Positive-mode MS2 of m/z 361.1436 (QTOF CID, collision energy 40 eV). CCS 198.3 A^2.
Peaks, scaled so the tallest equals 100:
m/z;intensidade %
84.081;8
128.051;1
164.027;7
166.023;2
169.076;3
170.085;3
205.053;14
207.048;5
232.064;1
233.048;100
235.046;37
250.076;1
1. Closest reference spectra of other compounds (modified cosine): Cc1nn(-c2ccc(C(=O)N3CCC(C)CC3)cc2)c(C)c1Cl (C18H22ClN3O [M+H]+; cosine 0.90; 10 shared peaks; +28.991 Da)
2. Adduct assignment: [M+H]+
3. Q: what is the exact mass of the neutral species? 360.1353
4. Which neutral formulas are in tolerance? C18H21ClN4O2 (+2.8 ppm), C13H22Cl2N8 (+5.2 ppm), C12H21F4N4O2P (+6.9 ppm), C11H20N8O4S (+9.7 ppm); 92 CHNOPSFCl formulas within 10 ppm
5. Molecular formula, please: C18H21ClN4O2
6. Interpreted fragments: 233.048 C12H10ClN2O+; 205.053 C11H10ClN2+; 84.081 C5H10N+
7. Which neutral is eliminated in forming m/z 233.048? C6H12N2O
8. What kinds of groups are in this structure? amide; lactam; benzene ring; pyrazole; aryl chloride
9. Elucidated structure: Cc1nn(-c2ccc(C(=O)NC3CCCCNC3=O)cc2)c(C)c1Cl
